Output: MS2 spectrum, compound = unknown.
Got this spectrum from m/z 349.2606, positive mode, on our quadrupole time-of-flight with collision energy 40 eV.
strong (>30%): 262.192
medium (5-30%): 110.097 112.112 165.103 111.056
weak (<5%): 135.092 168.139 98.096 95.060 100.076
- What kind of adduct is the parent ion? [M+H]+
- Which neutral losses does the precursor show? C4H9NO (morpholine) to 262.192
- Suggest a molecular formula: C19H32N4O2
- Exam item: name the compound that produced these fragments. 4-[(1-{[(2R,3S)-2-(1-methyl-1H-pyrazol-5-yl)oxolan-3-yl]methyl}piperidin-4-yl)methyl]morpholine
- Structural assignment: Cn1nccc1C1OCCC1CN1CCC(CN2CCOCC2)CC1
